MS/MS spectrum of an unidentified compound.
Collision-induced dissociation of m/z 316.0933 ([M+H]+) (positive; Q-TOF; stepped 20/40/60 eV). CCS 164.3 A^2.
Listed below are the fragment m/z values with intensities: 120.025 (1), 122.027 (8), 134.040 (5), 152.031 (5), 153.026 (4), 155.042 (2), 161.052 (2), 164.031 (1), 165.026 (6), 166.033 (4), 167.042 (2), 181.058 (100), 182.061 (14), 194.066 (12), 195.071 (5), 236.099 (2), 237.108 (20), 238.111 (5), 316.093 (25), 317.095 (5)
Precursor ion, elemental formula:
C13H16F2N3O2S+
Precursor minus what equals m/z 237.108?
CH3O2S
Provide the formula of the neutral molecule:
C13H15F2N3O2S
Double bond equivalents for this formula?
7
Which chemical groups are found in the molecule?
aniline nitrogen; nitrile; sulfonamide; benzene ring; piperazine; aryl fluoride
Connectivity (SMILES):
CC1CN(c2c(F)cc(C#N)cc2F)CCN1S(C)(=O)=O
